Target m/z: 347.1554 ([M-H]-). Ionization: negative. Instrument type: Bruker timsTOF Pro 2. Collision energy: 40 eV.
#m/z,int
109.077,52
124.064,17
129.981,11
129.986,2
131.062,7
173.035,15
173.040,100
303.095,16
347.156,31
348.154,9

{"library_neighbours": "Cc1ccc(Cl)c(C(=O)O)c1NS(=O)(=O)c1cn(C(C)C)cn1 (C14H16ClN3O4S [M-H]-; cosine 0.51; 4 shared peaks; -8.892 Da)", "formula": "C17H24N4O2S", "rdbe": "8", "smiles": "CC(C)N1Cc2cccc(NS(=O)(=O)c3cn(C(C)C)cn3)c2C1"}
